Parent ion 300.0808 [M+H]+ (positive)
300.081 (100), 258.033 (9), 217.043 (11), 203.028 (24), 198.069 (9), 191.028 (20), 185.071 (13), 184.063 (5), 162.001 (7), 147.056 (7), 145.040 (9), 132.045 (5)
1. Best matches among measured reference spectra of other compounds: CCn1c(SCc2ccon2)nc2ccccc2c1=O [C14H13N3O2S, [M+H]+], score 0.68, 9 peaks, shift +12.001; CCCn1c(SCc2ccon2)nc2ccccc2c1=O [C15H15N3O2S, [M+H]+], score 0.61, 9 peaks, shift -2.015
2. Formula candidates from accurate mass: C15H13N3O2S (+2.3 ppm), C13H18NO3PS (-3.3 ppm), C9H13ClF3N5O (-8.5 ppm); 48 CHNOPSFCl formulas within 10 ppm
3. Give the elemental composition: C15H13N3O2S
4. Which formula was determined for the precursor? C15H14N3O2S+
5. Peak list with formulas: 258.033 C12H8N3O2S+; 217.043 C11H9N2OS+; 203.028 C10H7N2OS+; 191.028 C9H7N2OS+; 185.071 C11H9N2O+; 162.001 C8H4NOS+; 147.056 C8H7N2O+; 145.040 C8H5N2O+
6. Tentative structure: C=CCn1c(SCc2ccon2)nc2ccccc2c1=O
7. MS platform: Bruker timsTOF Pro 2
8. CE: 20/40/60 eV combined
9. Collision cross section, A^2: 161.6
